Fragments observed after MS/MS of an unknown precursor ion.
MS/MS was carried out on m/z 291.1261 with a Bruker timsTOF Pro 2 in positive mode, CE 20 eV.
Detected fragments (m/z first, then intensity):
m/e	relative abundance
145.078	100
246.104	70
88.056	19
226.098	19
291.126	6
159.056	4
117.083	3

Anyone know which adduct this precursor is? [M+H]+. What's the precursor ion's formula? C14H16FN4O2+. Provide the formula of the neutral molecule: C14H15FN4O2. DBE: 9. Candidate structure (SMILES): NC(=O)C1CC(F)CN1Cc1nnc(-c2ccccc2)o1.
